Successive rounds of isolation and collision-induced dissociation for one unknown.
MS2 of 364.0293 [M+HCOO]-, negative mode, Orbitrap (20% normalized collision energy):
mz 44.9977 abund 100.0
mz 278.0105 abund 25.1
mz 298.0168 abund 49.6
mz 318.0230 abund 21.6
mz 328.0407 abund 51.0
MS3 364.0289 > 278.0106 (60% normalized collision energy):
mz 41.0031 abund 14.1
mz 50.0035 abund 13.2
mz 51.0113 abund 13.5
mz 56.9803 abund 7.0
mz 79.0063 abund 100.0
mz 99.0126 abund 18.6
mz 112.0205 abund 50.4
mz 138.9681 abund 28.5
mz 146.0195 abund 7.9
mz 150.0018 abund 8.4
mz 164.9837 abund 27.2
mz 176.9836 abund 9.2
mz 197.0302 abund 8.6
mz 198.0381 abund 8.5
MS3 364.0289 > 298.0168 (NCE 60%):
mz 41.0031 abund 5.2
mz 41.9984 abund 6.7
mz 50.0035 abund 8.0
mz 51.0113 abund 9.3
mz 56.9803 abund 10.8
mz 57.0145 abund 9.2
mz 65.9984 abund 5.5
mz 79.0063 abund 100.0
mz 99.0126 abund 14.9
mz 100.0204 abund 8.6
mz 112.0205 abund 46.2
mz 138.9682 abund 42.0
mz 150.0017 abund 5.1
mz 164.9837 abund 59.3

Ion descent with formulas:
C14H13F3NO3S2- -(CH3FO2)-> C13H10F2NOS2-
{"formula": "C13H12F3NOS2", "smiles": "O=C(CCC(F)(F)F)NCc1cc(-c2ccsc2)cs1"}
